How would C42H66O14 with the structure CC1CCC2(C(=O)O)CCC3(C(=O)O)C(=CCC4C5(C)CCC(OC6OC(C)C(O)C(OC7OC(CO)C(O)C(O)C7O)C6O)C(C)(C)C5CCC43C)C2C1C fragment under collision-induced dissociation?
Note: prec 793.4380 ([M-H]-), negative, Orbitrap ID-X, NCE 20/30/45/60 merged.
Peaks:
587.394 <371> [C35H55O7-]; 441.336 <346> [C29H45O3-]; 161.045 <291> [C6H9O5-]; 113.024 <701> [C5H5O3-]; 101.024 <875> [C4H5O3-]
85.029 <714> [C4H5O2-]; 73.029 <504> [C3H5O2-]; 71.013 <1000> [C3H3O2-]; 59.013 <434> [C2H3O2-]
